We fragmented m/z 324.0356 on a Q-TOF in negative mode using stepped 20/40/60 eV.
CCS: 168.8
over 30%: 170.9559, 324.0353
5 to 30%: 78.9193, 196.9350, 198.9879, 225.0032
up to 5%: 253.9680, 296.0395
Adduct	[M-H]-
Neutral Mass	325.0426
Formula	C13H16BrN3O2
Precursor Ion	C13H15BrN3O2-
Fragments	196.9350 C6H2BrN2O-; 170.9559 C5H4BrN2-; 78.9193 Br-
Groups	amide, pyridine, aryl bromide
Smiles	C=C(C)CN(CC)C(=O)C(=O)Nc1cncc(Br)c1
Name	N'-(5-bromopyridin-3-yl)-N-ethyl-N-(2-methylprop-2-en-1-yl)ethanediamide
